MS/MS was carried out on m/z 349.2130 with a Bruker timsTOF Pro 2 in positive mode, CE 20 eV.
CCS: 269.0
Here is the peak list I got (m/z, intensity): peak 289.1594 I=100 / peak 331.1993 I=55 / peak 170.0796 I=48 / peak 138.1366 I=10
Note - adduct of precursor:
[M+H]+
Formulas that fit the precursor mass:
C22H27F3 (-2.2 ppm), C19H28N2O4 (+2.3 ppm), C13H29N6O3P (+5.3 ppm), C16H32N2O4S (-7.3 ppm), C24H28O2 (-9.2 ppm); 30 CHNOPSFCl formulas within 10 ppm
What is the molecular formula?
C19H28N2O4
Peak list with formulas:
331.1993 C19H27N2O3+; 170.0796 C8H12NO3+
SMILES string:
CC1CC(C(=O)O)CN(C(=O)NCCc2ccc(OC(C)C)cc2)C1
